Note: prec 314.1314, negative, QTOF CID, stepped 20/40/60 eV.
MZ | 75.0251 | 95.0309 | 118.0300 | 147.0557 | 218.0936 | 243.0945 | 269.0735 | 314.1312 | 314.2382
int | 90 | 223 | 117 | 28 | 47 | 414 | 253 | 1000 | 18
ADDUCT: [M-H]-
FORMULA: C17H18FN3O2
SMILES: c1c(CNC(=O)NCC)cccc1NC(=O)c1cccc(F)c1
